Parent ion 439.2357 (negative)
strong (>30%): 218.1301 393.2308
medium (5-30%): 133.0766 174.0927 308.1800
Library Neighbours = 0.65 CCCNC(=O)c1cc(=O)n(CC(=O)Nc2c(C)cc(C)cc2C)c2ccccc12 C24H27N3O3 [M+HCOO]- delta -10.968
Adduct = [M+HCOO]-
Formula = C23H30N4O2
Smiles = CC(C)NC(=O)c1cnn2c1CC(CNC(=O)c1ccc3c(c1)CCCC3)CC2
Instrument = Bruker timsTOF Pro 2
Collision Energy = 40 eV
Ccs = 211.8
